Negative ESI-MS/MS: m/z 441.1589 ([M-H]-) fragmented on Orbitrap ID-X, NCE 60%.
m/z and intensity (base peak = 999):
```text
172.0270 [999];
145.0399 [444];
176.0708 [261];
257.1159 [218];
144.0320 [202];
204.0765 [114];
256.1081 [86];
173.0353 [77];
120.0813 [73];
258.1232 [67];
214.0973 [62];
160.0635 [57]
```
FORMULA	C22H26N4O4S
SMILES	Cc1ccc(N(C)S(=O)(=O)c2cc(-c3[nH]ncc3C(=O)N3CCCCC3)oc2C)cc1
NAME	N,2-DIMETHYL-N-(4-METHYLPHENYL)-5-[4-(PIPERIDINE-1-CARBONYL)-1H-PYRAZOL-5-YL]FURAN-3-SULFONAMIDE
